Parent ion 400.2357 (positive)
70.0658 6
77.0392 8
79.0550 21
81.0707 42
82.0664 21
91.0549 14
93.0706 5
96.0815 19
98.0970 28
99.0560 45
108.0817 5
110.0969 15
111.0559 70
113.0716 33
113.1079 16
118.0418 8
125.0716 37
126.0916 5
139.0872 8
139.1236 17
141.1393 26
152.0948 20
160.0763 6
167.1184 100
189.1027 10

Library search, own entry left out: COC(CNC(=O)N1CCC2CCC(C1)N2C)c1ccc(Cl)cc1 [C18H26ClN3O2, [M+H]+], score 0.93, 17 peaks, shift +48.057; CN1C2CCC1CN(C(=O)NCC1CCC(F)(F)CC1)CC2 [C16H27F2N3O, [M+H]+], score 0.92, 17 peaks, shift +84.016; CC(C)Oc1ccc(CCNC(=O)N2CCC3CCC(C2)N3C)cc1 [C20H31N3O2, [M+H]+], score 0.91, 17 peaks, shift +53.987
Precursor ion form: [M+H]+
From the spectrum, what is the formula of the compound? C21H29N5O3
Formula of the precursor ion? C21H30N5O3+
Main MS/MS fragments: 167.1184 C9H15N2O+; 111.0559 C5H7N2O+; 99.0560 C4H7N2O+
SMILES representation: c1cc(CNC(=O)N2CCC3CCC(C2)N3C)ccc1C(=O)N1CCNC(=O)C1
Instrument: Bruker timsTOF Pro 2
CE: 60 eV
Collision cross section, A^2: 189.3
